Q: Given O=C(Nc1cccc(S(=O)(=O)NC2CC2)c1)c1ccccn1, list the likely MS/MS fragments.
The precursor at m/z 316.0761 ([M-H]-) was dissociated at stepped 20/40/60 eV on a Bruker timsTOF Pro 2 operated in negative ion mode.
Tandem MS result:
{"masses": [316.077, 196.064, 90.035, 237.034, 261.034, 118.029], "heights": [1.000, 0.863, 0.175, 0.067, 0.045, 0.040]}
